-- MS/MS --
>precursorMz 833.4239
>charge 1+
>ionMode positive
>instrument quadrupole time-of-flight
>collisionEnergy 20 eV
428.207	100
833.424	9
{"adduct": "[2M+Na]+", "formula": "C23H27N5O2"}
